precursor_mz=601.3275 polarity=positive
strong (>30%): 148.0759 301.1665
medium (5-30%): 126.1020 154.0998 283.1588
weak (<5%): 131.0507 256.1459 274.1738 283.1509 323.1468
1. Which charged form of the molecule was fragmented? [2M+H]+
2. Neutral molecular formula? C16H20N4O2
3. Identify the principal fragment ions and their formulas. 301.1665 C16H21N4O2+; 148.0759 C9H10NO+; 126.1020 C6H12N3+
4. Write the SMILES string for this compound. CCc1cc(NC(=O)C2NCCOc3ccccc32)nn1C
5. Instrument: Bruker timsTOF Pro 2
6. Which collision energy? 20/40/60 eV combined
7. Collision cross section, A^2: 240.0
